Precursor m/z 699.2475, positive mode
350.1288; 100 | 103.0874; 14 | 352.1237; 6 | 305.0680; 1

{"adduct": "[2M+H]+", "formula": "C15H19N5O3S", "fragments": "103.0874 C4H11N2O+", "smiles": "CCNC(=O)CNC(=O)Nc1nnc(Cc2cccc(OC)c2)s1", "instrument": "Bruker timsTOF Pro 2", "collision_energy": "20 eV", "ccs": "265.5"}
